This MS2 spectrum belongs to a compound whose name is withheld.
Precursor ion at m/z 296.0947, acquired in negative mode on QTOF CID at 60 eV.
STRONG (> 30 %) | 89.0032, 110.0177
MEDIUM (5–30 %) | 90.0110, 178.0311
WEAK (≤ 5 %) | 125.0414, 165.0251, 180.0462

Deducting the [M-H]- adduct from the precursor gives 296.0947 + 1.0073 = 297.1020 Da.
Taking C14H16FNO5 from the 32 candidates at 10 ppm (+2.4 ppm error, RDBE 7).
Interpretation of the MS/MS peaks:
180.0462 C9H7FNO2-, loss of C5H8O3
178.0311 C9H5FNO2-, loss of C5H10O3
125.0414 C7H6FO-, loss of C7H9NO4
110.0177 C6H3FO-, loss of C8H12NO4
90.0110 C6H2O-, loss of C8H13FNO4
89.0032 C6HO-, loss of C8H14FNO4
Annotated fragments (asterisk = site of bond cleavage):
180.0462 *CN(*)C(=O)c1ccc(F)c(OC)c1
178.0311 *CN(*)C(=O)c1ccc(F)c(OC)c1
125.0414 *c1ccc(F)c(OC)c1
110.0177 *Oc1cc(*)ccc1F
The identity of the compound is COc1cc(C(=O)N2CCOCC2CC(=O)O)ccc1F, formula C14H16FNO5.
